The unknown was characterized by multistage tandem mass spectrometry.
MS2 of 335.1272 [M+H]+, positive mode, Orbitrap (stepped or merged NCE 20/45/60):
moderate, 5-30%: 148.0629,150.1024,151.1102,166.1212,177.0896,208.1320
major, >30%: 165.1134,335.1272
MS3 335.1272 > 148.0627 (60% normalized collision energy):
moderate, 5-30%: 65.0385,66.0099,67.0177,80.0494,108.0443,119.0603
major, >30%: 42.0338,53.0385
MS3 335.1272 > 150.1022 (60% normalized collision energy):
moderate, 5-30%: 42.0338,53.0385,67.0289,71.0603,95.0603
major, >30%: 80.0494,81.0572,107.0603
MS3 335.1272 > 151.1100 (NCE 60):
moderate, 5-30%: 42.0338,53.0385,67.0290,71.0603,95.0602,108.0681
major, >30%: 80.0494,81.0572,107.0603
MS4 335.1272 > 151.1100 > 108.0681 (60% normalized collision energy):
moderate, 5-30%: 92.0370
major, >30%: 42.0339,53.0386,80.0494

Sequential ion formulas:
C16H20ClN4O2+ -(C8H8ClNO2)-> C8H12N3+
C16H20ClN4O2+ -(C8H7ClNO2)-> C8H13N3+ -(C2H5N)-> C6H8N2+
MolecularFormula: C16H19ClN4O2. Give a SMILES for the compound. Cc1cc(CNC(=O)COc2ccc(Cl)cc2)nc(N(C)C)n1.
